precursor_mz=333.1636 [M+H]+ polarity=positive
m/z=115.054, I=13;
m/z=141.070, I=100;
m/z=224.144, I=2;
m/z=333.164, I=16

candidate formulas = C13H27F2O5P (-0.3 ppm), C14H27ClF2O4 (-0.8 ppm), C18H24N2O2S (+1.4 ppm); 51 CHNOPSFCl formulas within 10 ppm
formula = C18H24N2O2S
precursor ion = C18H25N2O2S+
fragments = 141.070 C11H9+
groups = tertiary amine; sulfonamide; benzene ring; piperidine
smiles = CN(C1CCN(Cc2cccc3ccccc23)CC1)S(C)(=O)=O
instrument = Bruker timsTOF Pro 2
collision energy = stepped 20/40/60 eV
ccs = 174.0
